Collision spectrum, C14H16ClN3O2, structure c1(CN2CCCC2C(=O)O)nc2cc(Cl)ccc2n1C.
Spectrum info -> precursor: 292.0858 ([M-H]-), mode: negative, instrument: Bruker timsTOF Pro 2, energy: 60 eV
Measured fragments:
- LARGE, above 30% of base peak: 177.0228 [C9H6ClN2-]; 176.0018 [C8H3ClN3-]; 165.0195; 164.0148; 141.0451 [C9H5N2-]; 135.9959 [C7H3ClN-]; 129.0457 [C8H5N2-]
